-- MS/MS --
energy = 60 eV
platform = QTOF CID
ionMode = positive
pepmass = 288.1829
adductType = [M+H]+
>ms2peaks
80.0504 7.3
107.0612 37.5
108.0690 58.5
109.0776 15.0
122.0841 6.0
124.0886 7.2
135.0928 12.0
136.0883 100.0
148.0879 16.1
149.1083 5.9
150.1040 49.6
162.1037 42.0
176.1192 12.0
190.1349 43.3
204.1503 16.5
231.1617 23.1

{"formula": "C15H21N5O", "smiles": "n1c(C)cc(N2CCCC(Cc3noc(C)n3)C2)nc1C"}
